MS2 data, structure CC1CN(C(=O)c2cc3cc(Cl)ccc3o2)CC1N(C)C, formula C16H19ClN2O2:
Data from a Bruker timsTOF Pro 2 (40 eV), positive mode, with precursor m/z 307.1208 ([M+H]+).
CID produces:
82.065 3 C5H8N+
85.076 4 C4H9N2+
86.084 9 C4H10N2+
92.050 2 C6H6N+
110.061 4 C6H8NO+
123.000 12 C7H4Cl+
165.011 4
178.990 100 C9H4ClO2+
222.033 6 C11H9ClNO2+
262.063 5 C14H13ClNO2+
265.074 8 C13H14ClN2O2+
Ion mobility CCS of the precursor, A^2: 179.1
